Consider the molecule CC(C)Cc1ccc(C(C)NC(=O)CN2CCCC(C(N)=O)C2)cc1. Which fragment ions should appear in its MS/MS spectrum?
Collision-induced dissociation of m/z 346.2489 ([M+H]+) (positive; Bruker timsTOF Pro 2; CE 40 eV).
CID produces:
84.0810, 4 C5H10N+; 91.0542, 5 C7H7+; 98.0605, 6 C5H8NO+; 105.0701, 15 C8H9+;
112.0763, 5 C6H10NO+; 117.0702, 3 C9H9+; 119.0859, 38 C9H11+; 124.0762, 20 C7H10NO+;
141.1028, 51 C7H13N2O+; 152.0710, 7 C8H10NO2+; 161.1331, 100 C12H17+; 186.1241, 3 C8H16N3O2+
CCS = 196.2
